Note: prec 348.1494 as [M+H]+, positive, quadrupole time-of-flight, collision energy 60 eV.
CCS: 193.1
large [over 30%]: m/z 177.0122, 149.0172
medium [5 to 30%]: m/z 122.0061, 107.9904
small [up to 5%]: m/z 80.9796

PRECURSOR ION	C16H22N5O2S+
FRAGMENTS	177.0122 C8H5N2OS+, 149.0172 C7H5N2S+
FORMULA	C16H21N5O2S
RDBE	9
GROUPS	amide; tertiary amine; pyridine; piperazine
SMILES	CN(C)C(=O)CN1CCN(C(=O)c2cnc3snc(C)c3c2)CC1
